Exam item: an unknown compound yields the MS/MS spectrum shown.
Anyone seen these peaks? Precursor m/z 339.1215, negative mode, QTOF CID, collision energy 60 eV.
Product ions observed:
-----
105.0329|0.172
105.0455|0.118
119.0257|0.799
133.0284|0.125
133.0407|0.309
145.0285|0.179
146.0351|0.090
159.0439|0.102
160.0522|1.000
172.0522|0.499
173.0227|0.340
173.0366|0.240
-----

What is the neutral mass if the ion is [M-H]-? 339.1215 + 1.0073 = 340.1288 Da.
66 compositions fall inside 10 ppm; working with C16H16N6O3 (+1.1 ppm; RDBE 12).
Fragment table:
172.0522 C9H6N3O-, loss of C7H9N3O2
160.0522 C8H6N3O-, loss of C8H9N3O2
133.0407 C7H5N2O-, loss of C9H10N4O2
133.0284 C8H5O2-, loss of C8H10N6O
119.0257 C6H3N2O-, loss of C10H12N4O2
105.0455 C6H5N2-, loss of C10H10N4O3
105.0329 C7H5O-, loss of C9H10N6O2
Everything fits COc1ccc(NC(=O)c2cccnc2OC)cc1-n1nnnc1C, a C16H16N6O3 molecule.
